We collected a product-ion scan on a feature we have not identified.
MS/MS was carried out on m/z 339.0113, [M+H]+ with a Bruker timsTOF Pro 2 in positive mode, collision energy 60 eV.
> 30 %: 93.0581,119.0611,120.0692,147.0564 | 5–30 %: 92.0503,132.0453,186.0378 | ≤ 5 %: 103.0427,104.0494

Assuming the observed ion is [M+H]+, M is 339.0113 - 1.0073 = 338.0040 Da.
Considering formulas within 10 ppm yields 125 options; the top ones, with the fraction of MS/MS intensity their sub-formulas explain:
C10H11FN2O6S2 -0.7 ppm, 100%
C12H10Cl2F2N2O3 +1.1 ppm, 100%
C13H10N2O5S2 +2.7 ppm, 100%
Fragment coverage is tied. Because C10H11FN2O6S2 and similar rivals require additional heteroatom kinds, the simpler C13H10N2O5S2 is chosen (+2.7 ppm; RDBE 10).
Sub-formulas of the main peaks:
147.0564 C8H7N2O+, loss of C5H4O4S2
132.0453 C8H6NO+, loss of C5H5NO4S2
120.0692 C7H8N2+, loss of C6H3O5S2
119.0611 C7H7N2+, loss of C6H4O5S2
93.0581 C6H7N+, loss of C7H4NO5S2
Each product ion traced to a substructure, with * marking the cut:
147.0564 *Nc1cccc2c1C(=O)NC2
132.0453 *c1cccc2c1C(=O)NC2
Hit: 4-[(3-oxo-2,3-dihydro-1H-isoindol-4-yl)sulfamoyl]thiophene-2-carboxylic acid, C13H10N2O5S2, O=C(O)c1cc(S(=O)(=O)Nc2cccc3c2C(=O)NC3)cs1
